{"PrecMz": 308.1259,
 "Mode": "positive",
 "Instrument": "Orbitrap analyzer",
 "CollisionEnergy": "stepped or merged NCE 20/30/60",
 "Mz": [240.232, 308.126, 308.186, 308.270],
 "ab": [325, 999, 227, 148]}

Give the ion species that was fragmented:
[M+Na]+
Determine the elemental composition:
C17H19NO3
